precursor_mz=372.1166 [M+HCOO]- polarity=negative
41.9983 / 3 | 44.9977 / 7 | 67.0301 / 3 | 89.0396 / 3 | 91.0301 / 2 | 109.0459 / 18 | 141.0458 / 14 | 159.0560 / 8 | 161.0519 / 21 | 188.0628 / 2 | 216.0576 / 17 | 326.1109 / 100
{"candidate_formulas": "C18H15F2N3O (+0.2 ppm), C14H27Cl2NOS (-2.0 ppm), C13H13N9O2 (-2.5 ppm), C15H22ClN3OS (+3.6 ppm); 27 CHNOPSFCl formulas within 5 ppm", "formula": "C18H15F2N3O", "precursor_ion": "C19H16F2N3O3-", "neutral_losses": "CH2O2 (formic acid from the adduct) to 326.1109", "smiles": "Cc1ccc(F)cc1C(=O)NCc1ccc(-n2ccnc2)c(F)c1", "instrument": "Orbitrap ID-X, MSn scans merged into one pseudo-MS2", "collision_energy": "merged NCE 15/20/40/60"}
